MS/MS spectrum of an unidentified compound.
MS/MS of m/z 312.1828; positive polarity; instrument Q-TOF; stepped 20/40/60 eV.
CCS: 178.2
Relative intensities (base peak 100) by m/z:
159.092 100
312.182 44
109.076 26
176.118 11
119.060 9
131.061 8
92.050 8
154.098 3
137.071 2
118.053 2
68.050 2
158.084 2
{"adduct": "[M+H]+", "formula": "C17H21N5O", "smiles": "CCC(NC(=O)Cc1c(C)n[nH]c1C)c1nc2ccccc2[nH]1"}
